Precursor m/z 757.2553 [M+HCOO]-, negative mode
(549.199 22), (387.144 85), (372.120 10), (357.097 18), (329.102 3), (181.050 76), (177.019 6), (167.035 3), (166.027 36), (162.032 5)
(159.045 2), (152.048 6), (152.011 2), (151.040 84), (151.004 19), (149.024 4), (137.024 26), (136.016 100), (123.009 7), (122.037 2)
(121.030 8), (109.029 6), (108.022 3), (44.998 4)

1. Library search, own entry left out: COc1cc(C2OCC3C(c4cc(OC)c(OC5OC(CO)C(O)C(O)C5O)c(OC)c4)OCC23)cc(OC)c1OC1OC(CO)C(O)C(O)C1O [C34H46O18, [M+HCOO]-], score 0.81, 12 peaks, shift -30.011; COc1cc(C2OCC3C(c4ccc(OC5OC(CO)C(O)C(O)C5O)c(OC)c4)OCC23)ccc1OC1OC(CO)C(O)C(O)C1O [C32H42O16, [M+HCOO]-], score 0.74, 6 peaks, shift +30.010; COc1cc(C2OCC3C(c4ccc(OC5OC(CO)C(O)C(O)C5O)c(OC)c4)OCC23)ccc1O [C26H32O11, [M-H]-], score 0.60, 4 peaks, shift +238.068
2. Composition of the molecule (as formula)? C33H44O17
3. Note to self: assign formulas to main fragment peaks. 387.144 C21H23O7-, 181.050 C9H9O4-, 151.040 C8H7O3-
4. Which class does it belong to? Lignan glycosides
5. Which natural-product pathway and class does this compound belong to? Shikimates and Phenylpropanoids; Lignans
6. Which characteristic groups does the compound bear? alcohol, methoxy, glycoside, benzene ring
7. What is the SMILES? COc1cc(C2OCC3C(c4cc(OC)c(OC5OC(CO)C(O)C(O)C5O)c(OC)c4)OCC23)ccc1OC1OC(CO)C(O)C(O)C1O
8. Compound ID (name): (+)-Medioresinol Di-O-
9. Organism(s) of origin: Eleutherococcus senticosus
10. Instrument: Orbitrap ID-X, MSn scans merged into one pseudo-MS2
11. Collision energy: NCE 15/20/40/60 merged
